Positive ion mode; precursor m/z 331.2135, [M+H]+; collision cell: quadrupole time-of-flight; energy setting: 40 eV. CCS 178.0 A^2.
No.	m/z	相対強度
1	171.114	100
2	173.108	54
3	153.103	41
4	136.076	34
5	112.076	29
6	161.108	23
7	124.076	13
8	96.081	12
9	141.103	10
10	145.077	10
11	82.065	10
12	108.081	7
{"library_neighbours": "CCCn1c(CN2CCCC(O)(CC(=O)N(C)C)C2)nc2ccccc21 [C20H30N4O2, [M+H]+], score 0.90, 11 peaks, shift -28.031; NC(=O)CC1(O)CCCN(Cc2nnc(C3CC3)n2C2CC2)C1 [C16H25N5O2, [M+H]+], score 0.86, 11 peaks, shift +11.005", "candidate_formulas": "C18H26N4O2 (+2.0 ppm), C15H30ClF3N2 (+3.8 ppm), C13H24F2N8 (-9.0 ppm), C16H25F3N4 (+9.4 ppm); 19 CHNOPSFCl formulas within 10 ppm", "formula": "C18H26N4O2", "smiles": "CCCn1c(CN2CCCC(O)(CC(N)=O)C2)nc2ccccc21", "name": "2-{3-hydroxy-1-[(1-propyl-1H-1,3-benzodiazol-2-yl)methyl]piperidin-3-yl}acetamide"}
